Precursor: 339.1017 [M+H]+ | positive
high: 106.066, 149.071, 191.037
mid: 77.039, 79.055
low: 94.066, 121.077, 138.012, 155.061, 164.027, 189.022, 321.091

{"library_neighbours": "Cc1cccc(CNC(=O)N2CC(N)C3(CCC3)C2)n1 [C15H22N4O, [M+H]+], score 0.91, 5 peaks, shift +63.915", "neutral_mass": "338.0934", "candidate_formulas": "C18H15ClN4O (+2.9 ppm), C17H15N4O2P (+3.4 ppm), C13H15FN6O2S (-5.0 ppm), C21H11FN4 (-7.0 ppm), C19H18N2S2 (+9.7 ppm); 95 CHNOPSFCl formulas within 10 ppm", "formula": "C18H15ClN4O", "precursor_ion": "C18H16ClN4O+", "fragments": "191.037 C10H8ClN2+, 149.071 C8H9N2O+, 106.066 C7H8N+", "rdbe": "13", "groups": "amide; benzene ring; pyridine; pyrimidine; aryl chloride", "smiles": "Cc1cncc(CNC(=O)c2ccnc(-c3ccc(Cl)cc3)n2)c1", "instrument": "Bruker timsTOF Pro 2", "collision_energy": "40 eV", "ccs": "192.6"}
